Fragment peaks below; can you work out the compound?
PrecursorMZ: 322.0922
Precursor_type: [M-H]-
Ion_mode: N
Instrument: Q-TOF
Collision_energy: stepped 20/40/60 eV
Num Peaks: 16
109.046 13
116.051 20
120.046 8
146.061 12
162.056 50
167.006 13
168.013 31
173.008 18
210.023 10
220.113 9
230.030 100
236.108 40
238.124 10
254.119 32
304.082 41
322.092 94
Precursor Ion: C16H17FNO3S-
Formula: C16H18FNO3S
Groups: alcohol, sulfonamide, benzene ring, aryl fluoride
Smiles: O=S(=O)(Cc1ccccc1F)NCC(O)Cc1ccccc1
